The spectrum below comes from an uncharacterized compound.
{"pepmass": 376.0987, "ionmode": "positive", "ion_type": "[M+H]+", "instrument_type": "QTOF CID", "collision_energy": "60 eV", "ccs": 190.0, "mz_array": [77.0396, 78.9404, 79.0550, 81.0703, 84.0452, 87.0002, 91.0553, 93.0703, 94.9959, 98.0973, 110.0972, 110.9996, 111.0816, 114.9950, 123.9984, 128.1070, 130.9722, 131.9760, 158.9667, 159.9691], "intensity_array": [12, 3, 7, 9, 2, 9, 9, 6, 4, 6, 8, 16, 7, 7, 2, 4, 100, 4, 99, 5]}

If [M+H]+ is correct, the neutral compound is 376.0987 - 1.0073 = 375.0914 Da.
Mass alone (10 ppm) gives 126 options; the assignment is C16H22ClNO5S, error +1.9 ppm, RDBE 6.
Consistent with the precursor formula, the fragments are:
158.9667 C6H4ClOS+, loss of C10H19NO4
130.9722 C5H4ClS+, loss of C11H19NO5
111.0816 C7H11O+, loss of C9H12ClNO4S
110.9996 C6H4Cl+, loss of C10H19NO5S
110.0972 C7H12N+, loss of C9H11ClO5S
91.0553 C7H7+, loss of C9H16ClNO5S
81.0703 C6H9+, loss of C10H14ClNO5S
79.0550 C6H7+, loss of C10H16ClNO5S
77.0396 C6H5+, loss of C10H18ClNO5S; phenyl
Explained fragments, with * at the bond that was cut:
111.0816 *CC1(C*)CCOCC1
110.9996 *c1cccc(Cl)c1
79.0550 *c1cccc(*)c1
77.0396 *c1cccc(*)c1
Our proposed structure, O=C(CCS(=O)(=O)c1cccc(Cl)c1)NCC1(CO)CCOCC1, matches the formula C16H22ClNO5S.
